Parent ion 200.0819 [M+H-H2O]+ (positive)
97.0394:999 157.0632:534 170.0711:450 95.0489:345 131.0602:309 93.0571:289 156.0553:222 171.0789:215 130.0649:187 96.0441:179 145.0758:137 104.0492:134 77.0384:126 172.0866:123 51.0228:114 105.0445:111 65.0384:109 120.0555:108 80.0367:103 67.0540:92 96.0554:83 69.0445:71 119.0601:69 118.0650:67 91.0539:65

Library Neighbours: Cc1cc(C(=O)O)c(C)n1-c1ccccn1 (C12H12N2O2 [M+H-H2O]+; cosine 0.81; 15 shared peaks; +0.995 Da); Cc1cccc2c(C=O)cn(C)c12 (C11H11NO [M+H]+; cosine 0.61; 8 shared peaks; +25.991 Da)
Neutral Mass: 217.0851
Candidate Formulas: C11H11N3O2 (+0.3 ppm), C8H15ClF3N (+3.1 ppm), C6H14F3N3S (-4.0 ppm), C6H12ClN7 (+4.2 ppm), C8H12FN3O3 (-5.0 ppm)
Formula: C11H11N3O2
Precursor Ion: C11H10N3O+
Fragments: 171.0789 C10H9N3+; 170.0711 C10H8N3+; 157.0632 C9H7N3+; 156.0553 C9H6N3+; 104.0492 C7H6N+; 96.0441 C5H6NO+; 93.0571 C6H7N+; 77.0384 C6H5+
Neutral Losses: CH2O (formaldehyde) to 170.0711
Groups: carboxylic acid, pyrimidine
Smiles: Cc1cc(C(=O)O)c(C)n1-c1ncccn1
Instrument: Orbitrap ID-X
Collision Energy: NCE 60%
